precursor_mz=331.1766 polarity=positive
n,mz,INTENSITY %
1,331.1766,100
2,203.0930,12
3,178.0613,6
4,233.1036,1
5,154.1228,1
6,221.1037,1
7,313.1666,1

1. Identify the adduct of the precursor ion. [M+H]+
2. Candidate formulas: C17H22N4O3 (+0.4 ppm), C15H24F2N4S (+1.1 ppm), C9H26N6O5S (+2.4 ppm); 20 CHNOPSFCl formulas within 5 ppm
3. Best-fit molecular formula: C17H22N4O3
4. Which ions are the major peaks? 203.0930 C10H11N4O+
5. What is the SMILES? Cn1cnc2c(C(=O)N3CCOCC4(CCOCC4)C3)ccnc21
6. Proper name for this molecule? 11-{3-methyl-3H-imidazo[4,5-b]pyridine-7-carbonyl}-3,8-dioxa-11-azaspiro[5.6]dodecane
7. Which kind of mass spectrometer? Orbitrap ID-X
8. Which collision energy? NCE 20%
